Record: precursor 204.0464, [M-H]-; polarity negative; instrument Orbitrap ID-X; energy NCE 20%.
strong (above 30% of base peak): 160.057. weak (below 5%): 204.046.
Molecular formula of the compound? C11H8FNO2. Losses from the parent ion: CO2 (carbon dioxide) to 160.057. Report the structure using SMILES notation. Cc1nc2cc(F)ccc2cc1C(=O)O.
